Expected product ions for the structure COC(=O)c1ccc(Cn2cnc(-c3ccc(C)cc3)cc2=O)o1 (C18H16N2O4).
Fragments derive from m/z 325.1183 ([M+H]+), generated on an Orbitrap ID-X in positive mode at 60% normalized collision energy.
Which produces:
51.023;0.06 "C4H3+", 68.025;0.06 "C4H4O+", 79.017;0.65 "C5H3O+", 83.049;0.23 "C5H7O+", 111.044;1.00 "C6H7O2+", 139.039;0.63 "C7H7O3+"
